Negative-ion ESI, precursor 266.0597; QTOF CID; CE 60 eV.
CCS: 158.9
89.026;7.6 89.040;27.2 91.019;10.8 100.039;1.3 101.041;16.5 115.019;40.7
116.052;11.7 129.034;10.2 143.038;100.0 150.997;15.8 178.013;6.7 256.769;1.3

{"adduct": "[M-H]-", "candidate_formulas": "C13H14ClNO3 (+2.8 ppm), C11H10F5NO (-4.8 ppm), C6H11ClFN7O2 (+8.6 ppm), C16H10FNO2 (-9.7 ppm); 29 CHNOPSFCl formulas within 10 ppm", "formula": "C13H14ClNO3", "fragments": "150.997 C8H4ClO-, 143.038 C9H5NO-, 115.019 C8H3O-, 101.041 C8H5-, 89.040 C7H5-"}
